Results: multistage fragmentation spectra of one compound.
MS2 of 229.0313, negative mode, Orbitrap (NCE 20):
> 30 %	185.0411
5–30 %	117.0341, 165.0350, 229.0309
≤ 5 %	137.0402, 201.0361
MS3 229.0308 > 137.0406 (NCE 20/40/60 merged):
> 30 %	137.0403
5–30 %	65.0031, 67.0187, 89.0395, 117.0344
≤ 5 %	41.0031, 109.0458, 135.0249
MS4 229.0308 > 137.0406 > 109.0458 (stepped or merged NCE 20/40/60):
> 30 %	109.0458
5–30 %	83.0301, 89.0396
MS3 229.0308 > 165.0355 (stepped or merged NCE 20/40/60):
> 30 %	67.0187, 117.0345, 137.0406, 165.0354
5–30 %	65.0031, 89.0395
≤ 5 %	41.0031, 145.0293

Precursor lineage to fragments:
C10H7F2O4- -(C2HFO3)-> C8H6FO- -(CO)-> C7H6F-
C10H7F2O4- -(CHFO2)-> C9H6FO2-
- which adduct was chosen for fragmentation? [M-H]-
- So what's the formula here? C10H8F2O4
- Suggested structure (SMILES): O=C(O)C1Cc2ccc(OC(F)F)cc2O1
